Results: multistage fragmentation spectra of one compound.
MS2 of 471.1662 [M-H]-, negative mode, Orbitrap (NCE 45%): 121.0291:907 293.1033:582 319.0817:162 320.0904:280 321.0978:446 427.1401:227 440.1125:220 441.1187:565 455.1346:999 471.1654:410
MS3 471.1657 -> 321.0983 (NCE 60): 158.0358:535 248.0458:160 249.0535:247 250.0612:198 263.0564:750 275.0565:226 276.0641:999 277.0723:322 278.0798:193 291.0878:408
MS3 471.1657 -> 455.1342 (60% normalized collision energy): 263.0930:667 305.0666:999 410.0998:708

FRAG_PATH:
C26H23N4O5- -(C9H10O2)-> C17H13N4O3-
C26H23N4O5- -(CH4)-> C25H19N4O5-
{"formula": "C26H24N4O5", "smiles": "CNc1nc(-c2cccc(NC(=O)c3ccc(C(=O)OC)cc3)c2)c2cc(OC)c(OC)cc2n1", "name": "Lotamilast"}
